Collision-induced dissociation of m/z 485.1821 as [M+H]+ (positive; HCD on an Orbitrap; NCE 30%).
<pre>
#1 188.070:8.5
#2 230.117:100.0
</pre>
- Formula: C27H24N4O5
- Annotation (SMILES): Cc1oc(-c2ccc(OC(C)C)cc2)nc1Cn1ccn2nc(-c3ccc4c(c3)OCO4)cc2c1=O
